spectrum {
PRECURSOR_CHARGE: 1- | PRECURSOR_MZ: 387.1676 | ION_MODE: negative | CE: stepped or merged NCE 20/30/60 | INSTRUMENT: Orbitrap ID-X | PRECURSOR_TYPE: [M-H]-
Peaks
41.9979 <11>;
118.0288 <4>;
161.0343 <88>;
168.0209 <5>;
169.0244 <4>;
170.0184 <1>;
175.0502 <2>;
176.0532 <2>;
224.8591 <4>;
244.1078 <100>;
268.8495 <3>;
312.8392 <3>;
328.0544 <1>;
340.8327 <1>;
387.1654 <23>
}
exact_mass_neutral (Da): 388.1747
Molecular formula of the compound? C19H24N4O5
Assigned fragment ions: 41.9979 CNO-
Annotated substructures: ester, urea, benzene ring, piperidine, pyrimidine
Structure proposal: [nH]1c(=O)n(C2CCN(C(=O)NC(C)C(=O)OCC)CC2)c(=O)c2ccccc12
